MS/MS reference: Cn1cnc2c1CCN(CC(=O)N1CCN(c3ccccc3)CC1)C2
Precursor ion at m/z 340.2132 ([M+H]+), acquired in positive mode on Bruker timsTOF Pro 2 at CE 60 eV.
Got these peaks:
intense (> 30 %): 109.077. moderate (5–30 %): 94.054, 104.051, 106.066, 132.082, 133.077, 159.092, 161.108.
Collision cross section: 190.3
